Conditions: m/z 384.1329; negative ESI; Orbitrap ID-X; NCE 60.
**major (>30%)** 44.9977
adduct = [M+HCOO]-
formula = C16H22ClN3O3
rdbe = 7
groups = lactam, alcohol, urea, benzene ring, aryl chloride
smiles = CCC(CO)NC(=O)NC1CCCN(c2ccccc2Cl)C1=O
